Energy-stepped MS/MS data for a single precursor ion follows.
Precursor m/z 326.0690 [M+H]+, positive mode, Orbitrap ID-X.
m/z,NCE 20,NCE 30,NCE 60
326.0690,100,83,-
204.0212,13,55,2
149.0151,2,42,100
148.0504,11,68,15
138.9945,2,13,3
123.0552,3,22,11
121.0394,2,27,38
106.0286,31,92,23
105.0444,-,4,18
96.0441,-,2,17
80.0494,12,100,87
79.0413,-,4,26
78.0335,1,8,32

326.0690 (C17H13ClN3O2+) dominates at low energy and 149.0151 (C9H6Cl+) at high energy.
formula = C17H12ClN3O2
smiles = c1cc(Cl)ccc1-c1ccc(C=NNC(=O)c2cccnc2)o1
name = N'-{(E)-[5-(4-chlorophenyl)furan-2-yl]methylidene}pyridine-3-carbohydrazide
